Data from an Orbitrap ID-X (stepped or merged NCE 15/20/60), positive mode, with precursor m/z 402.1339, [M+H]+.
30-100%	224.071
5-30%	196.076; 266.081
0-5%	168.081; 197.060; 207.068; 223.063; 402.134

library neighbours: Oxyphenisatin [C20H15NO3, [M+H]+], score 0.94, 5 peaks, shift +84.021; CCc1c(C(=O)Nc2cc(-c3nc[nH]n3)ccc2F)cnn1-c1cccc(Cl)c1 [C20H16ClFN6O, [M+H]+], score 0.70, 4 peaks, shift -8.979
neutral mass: 401.1263
formula: C24H19NO5
smiles: C(C)(=O)Oc1ccc(C2(c3ccc(OC(C)=O)cc3)C(=O)Nc3ccccc32)cc1
name: Oxyphenisatin acetate
